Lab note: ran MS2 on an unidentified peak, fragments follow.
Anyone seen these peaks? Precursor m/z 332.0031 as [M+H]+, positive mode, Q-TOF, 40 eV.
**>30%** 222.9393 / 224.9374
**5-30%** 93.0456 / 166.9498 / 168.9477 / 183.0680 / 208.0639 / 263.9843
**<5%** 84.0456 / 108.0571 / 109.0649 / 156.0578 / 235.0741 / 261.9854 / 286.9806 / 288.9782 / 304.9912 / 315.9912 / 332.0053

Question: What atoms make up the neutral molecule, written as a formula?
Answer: C14H10BrN3O2
Question: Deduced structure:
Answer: O=C(NCc1cncnc1)c1cc2cc(Br)ccc2o1
Question: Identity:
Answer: 5-bromo-N-[(pyrimidin-5-yl)methyl]-1-benzofuran-2-carboxamide
